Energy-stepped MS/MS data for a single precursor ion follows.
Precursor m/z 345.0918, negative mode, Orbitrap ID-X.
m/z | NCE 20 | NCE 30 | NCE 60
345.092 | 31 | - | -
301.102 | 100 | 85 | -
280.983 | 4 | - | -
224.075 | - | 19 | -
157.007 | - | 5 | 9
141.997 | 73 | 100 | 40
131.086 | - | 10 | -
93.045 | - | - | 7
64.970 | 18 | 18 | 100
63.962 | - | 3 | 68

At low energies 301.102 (C16H17N2O2S-) dominates the spectrum; 64.970 (HO2S-) does so at high energies.
Which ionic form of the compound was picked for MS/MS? [M-H]-. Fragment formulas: 301.102 C16H17N2O2S-; 224.075 C11H14NO2S-; 141.997 C5H4NO2S-; 64.970 HO2S-; 63.962 O2S-. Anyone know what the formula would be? C17H18N2O4S. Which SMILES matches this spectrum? O=C(O)c1cncc(S(=O)(=O)N2CCC(Cc3ccccc3)C2)c1.
